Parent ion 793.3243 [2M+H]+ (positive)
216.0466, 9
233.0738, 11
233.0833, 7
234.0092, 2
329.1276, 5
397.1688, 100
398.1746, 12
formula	C21H21FN4O3
smiles	c1nc(Oc2ccc(F)cc2)ccc1C(=O)NC1CC(Cn2ccnc2)CC1O
instrument	Bruker timsTOF Pro 2
collision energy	60 eV
ccs	273.4
